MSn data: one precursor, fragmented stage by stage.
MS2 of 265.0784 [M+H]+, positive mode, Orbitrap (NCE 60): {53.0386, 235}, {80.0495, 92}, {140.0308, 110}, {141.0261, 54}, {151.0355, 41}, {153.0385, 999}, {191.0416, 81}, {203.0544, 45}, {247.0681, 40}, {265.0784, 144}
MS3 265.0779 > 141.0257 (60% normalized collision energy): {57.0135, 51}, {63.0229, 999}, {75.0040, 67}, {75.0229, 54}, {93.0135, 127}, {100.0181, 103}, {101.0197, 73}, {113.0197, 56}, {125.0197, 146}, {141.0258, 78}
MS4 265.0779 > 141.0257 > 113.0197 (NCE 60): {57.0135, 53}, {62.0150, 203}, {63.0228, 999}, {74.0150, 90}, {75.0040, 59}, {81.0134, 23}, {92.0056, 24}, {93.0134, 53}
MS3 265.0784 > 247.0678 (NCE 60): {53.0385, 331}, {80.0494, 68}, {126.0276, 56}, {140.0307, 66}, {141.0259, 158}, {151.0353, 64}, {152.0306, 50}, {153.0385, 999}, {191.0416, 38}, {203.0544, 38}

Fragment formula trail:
C13H11F2N2O2+ -(H2O)-> C13H9F2N2O+
Question: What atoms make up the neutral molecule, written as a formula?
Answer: C13H10F2N2O2
Question: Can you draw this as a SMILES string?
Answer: c1(-n2nc(C(=O)O)c3c2CCC3)cccc(F)c1F
